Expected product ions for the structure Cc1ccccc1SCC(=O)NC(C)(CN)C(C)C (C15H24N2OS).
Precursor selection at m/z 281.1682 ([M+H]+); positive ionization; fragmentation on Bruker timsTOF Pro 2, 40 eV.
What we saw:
* 83.087=9 "C6H11+"
* 91.055=5 "C7H7+"
* 93.071=5 "C7H9+"
* 100.113=11 "C6H14N+"
* 134.019=4 "C8H6S+"
* 137.042=100 "C8H9S+"
* 149.043=31 "C9H9S+"
* 165.038=3 "C9H9OS+"
Ion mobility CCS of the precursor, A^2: 164.6
